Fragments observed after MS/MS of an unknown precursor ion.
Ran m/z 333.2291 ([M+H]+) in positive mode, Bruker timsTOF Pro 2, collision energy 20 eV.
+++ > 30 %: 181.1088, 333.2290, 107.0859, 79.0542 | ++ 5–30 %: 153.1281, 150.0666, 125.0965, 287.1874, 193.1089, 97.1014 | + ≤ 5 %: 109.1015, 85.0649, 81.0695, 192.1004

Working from [M+H]+: M = 333.2291 - 1.0073 = 332.2218 Da.
Elemental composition C18H28N4O2 (+1.8 ppm, RDBE 7), picked from 16 formulas within 10 ppm.
Main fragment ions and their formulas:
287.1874 C16H23N4O+, loss of ethanol (C2H6O)
181.1088 C8H13N4O+, loss of C10H16O
153.1281 C10H17O+, loss of C8H12N4O
150.0666 C7H8N3O+, loss of C11H21NO
125.0965 C8H13O+, loss of C10H16N4O
107.0859 C8H11+, loss of C10H18N4O2
79.0542 C6H7+, loss of C12H22N4O2
Substructure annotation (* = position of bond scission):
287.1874 *C1CC(N(C)C(=O)c2ccc(N(C)C)nn2)C12CCCC2
181.1088 *N(C)C(=O)c1ccc(N(C)C)nn1
153.1281 *C1CC(OCC)C12CCCC2
150.0666 *C(=O)c1ccc(N(C)C)nn1
Output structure CCOC1CC(N(C)C(=O)c2ccc(N(C)C)nn2)C12CCCC2, formula C18H28N4O2.
